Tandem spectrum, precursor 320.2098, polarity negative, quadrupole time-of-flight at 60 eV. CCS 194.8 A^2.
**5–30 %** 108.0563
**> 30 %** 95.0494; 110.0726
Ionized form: [M-H]-. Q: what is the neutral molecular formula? C16H27N5O2. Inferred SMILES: Cc1cc(NC(=O)NC2CCN(CC3CCOC3)CC2)n(C)n1.
